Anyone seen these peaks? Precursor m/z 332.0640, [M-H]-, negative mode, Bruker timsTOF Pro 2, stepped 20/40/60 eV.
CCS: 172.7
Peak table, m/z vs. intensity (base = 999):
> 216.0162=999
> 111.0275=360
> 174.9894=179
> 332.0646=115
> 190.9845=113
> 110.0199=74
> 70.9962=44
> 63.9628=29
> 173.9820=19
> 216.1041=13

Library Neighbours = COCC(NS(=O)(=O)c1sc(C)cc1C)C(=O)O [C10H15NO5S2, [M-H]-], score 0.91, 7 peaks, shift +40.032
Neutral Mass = 333.0705
Candidate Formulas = C13H19NO5S2 (+2.4 ppm), C10H18ClF2N3O3S (-3.8 ppm), C9H12F5N5OS (+9.0 ppm), C13H16FNO6S (+9.1 ppm); 82 CHNOPSFCl formulas within 10 ppm
Formula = C13H19NO5S2
Fragments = 216.0162 C8H10NO2S2-, 174.9894 C6H7O2S2-, 111.0275 C6H7S-, 110.0199 C6H6S-
Smiles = Cc1cc(C)c(S(=O)(=O)N2CC(C)(C)OCC2C(=O)O)s1
